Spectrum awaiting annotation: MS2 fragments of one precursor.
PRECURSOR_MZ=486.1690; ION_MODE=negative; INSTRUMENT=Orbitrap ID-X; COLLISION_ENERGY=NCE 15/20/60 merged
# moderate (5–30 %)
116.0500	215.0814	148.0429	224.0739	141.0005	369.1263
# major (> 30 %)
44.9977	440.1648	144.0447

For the [M+HCOO]- case the neutral comes to 486.1690 - 44.9982 = 441.1708 Da.
Candidate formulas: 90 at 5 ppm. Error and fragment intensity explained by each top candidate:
C16H24FN9O3S +0.3 ppm, 73%
C17H28N7O3PS -0.9 ppm, 73%
C23H27N3O4S -3.2 ppm, 100%
Top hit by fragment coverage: C23H27N3O4S [-3.2 ppm, RDBE 12]
So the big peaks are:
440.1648 C23H26N3O4S-, loss of formic acid from the adduct (CH2O2)
369.1263 C20H21N2O3S-, loss of C4H7NO3
224.0739 C11H14NO2S-, loss of C13H14N2O4
215.0814 C12H11N2O2-, loss of C12H17NO4S
148.0429 C5H10NO2S-, loss of C19H18N2O4
141.0005 C6H5O2S-, loss of C18H23N3O4
116.0500 C8H6N-, loss of C16H22N2O6S
Substructure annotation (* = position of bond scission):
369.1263 *C1Cc2ccccc2N1C(=O)c1ccc(S(=O)(=O)N2CCCCC2)cc1
224.0739 *c1ccc(S(=O)(=O)N2CCCCC2)cc1
215.0814 *C(=O)N1c2ccccc2CC1C(=O)NCC
148.0429 *S(=O)(=O)N1CCCCC1
The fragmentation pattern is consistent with CCNC(=O)C1Cc2ccccc2N1C(=O)c1ccc(S(=O)(=O)N2CCCCC2)cc1, formula C23H27N3O4S.
